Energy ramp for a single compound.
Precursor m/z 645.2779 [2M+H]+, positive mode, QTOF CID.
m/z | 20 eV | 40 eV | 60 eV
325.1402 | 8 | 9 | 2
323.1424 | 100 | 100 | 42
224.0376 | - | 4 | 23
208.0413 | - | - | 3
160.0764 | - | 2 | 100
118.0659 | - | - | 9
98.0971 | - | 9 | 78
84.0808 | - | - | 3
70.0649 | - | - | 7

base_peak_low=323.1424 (C16H23N2O3S+); base_peak_high=160.0764 (C10H10NO+)
Major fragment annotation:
323.1424 C16H23N2O3S+, 224.0376 C10H10NO3S+, 160.0764 C10H10NO+, 98.0971 C6H12N+
Elemental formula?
C16H22N2O3S
What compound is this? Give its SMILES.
C1CCCCN(S(=O)(=O)c2ccc3c(c2)N(C(C)=O)CC3)C1
